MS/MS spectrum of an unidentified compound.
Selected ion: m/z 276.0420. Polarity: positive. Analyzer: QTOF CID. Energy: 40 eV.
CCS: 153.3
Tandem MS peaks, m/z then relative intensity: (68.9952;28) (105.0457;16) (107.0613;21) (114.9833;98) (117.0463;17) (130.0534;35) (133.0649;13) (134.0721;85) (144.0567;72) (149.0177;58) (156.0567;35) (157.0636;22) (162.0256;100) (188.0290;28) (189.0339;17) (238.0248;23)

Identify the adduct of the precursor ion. [M+H]+. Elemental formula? C10H8F3N3OS. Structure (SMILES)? O=C(CSC(F)(F)F)Nc1cccc2cn[nH]c12. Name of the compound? N-(1H-indazol-7-yl)-2-[(trifluoromethyl)sulfanyl]acetamide.
